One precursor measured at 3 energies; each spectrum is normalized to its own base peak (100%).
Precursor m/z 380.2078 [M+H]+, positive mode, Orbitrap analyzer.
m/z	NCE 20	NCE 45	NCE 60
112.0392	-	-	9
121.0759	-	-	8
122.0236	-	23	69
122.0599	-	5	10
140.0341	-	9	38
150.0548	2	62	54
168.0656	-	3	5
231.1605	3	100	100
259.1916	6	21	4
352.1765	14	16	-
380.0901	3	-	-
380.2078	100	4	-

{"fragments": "122.0599 C7H8NO+; 122.0236 C6H4NO2+", "formula": "C21H25N5O2", "smiles": "c1cc(C2CC2)nnc1N1CC2CN(C(=O)c3cccnc3OCC)CC2C1"}
